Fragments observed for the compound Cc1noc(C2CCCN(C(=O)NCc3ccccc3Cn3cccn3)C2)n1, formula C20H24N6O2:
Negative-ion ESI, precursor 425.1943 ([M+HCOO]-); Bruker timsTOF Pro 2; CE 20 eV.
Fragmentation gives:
<peaks>
137.070 = 7
229.110 = 100
379.190 = 60
</peaks>
